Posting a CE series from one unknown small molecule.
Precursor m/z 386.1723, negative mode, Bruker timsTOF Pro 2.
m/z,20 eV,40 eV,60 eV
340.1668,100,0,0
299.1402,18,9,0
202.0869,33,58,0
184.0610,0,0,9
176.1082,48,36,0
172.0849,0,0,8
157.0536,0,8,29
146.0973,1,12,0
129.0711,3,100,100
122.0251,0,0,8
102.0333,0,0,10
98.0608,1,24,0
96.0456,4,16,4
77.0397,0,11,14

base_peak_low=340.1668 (C19H22N3O3-); base_peak_high=129.0711 (C10H9-)
Adduct	[M+HCOO]-
Fragments	340.1668 C19H22N3O3-, 299.1402 C17H19N2O3-, 202.0869 C12H12NO2-, 176.1082 C11H14NO-, 157.0536 C10H7NO-, 146.0973 C10H12N-, 129.0711 C10H9-, 98.0608 C5H8NO-
Formula	C19H23N3O3
Smiles	c1(NC(=O)NC(c2ccccc2)C2CCCO2)c(C)noc1C1CC1
Name	3-(5-cyclopropyl-3-methyl-1,2-oxazol-4-yl)-1-[(oxolan-2-yl)(phenyl)methyl]urea
